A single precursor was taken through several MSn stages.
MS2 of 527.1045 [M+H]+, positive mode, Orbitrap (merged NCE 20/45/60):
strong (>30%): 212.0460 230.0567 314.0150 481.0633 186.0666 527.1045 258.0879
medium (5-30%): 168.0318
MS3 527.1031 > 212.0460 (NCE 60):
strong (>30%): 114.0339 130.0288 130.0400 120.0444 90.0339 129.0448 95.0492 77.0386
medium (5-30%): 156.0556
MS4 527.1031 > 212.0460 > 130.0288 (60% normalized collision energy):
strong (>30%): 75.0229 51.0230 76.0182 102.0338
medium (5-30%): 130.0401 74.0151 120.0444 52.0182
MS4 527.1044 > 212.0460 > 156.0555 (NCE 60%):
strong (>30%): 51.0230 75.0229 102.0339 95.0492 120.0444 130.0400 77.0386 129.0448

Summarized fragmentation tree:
C24H18ClF2N6O4+ -(C13H12ClF2N3O2)-> C11H6N3O2+ -(C2O2)-> C9H6N3+
{"formula": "C24H17ClF2N6O4", "smiles": "CCOC(=O)c1cnn(-c2ccccc2)c1NC(=O)c1cc2nc(-c3ccco3)cc(C(F)(F)Cl)n2n1", "name": "Mycro3"}
